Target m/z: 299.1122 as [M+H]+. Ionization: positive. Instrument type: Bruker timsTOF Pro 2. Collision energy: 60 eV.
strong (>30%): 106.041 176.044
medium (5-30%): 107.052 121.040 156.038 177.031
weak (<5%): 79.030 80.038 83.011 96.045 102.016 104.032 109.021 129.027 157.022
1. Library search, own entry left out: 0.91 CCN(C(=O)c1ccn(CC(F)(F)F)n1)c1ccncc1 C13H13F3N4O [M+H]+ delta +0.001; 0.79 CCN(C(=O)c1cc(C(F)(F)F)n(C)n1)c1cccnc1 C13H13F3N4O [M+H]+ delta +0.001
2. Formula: C13H13F3N4O
3. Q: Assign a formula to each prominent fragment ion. 176.044 C6H5F3N3+, 121.040 C6H5N2O+, 83.011 C2H2F3+
4. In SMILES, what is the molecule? CCN(C(=O)c1ccn(CC(F)(F)F)n1)c1cccnc1
